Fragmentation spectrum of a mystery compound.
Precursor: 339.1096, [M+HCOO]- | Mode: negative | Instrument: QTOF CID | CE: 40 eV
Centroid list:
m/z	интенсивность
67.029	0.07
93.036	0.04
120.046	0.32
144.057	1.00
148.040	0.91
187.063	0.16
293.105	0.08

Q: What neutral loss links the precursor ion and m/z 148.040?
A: C9H9N3O2
Q: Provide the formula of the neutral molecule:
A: C16H14N4O2
Q: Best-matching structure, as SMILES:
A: O=C(NCc1cccc(O)c1)c1ccc(-n2cccn2)nc1
